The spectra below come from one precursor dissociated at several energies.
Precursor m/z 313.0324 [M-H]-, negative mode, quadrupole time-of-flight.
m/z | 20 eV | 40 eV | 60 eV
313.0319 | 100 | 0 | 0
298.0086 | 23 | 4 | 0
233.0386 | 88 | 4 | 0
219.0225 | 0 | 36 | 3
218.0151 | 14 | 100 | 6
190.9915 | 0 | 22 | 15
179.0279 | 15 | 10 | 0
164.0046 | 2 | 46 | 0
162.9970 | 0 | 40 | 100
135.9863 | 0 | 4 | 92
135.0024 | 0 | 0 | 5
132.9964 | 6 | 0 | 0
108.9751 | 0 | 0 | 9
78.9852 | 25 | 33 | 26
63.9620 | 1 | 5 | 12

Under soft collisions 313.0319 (C12H13N2O4S2-) leads; under hard collisions 162.9970 (C7H3N2OS-) leads.
Which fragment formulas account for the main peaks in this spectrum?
298.0086 C11H10N2O4S2-; 233.0386 C11H9N2O2S-; 219.0225 C10H7N2O2S-; 218.0151 C10H6N2O2S-; 190.9915 C8H3N2O2S-; 179.0279 C8H7N2OS-; 162.9970 C7H3N2OS-; 78.9852 CH3O2S-
Which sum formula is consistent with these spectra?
C12H14N2O4S2
SMILES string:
COc1ccc2nc(NC(=O)CCS(C)(=O)=O)sc2c1
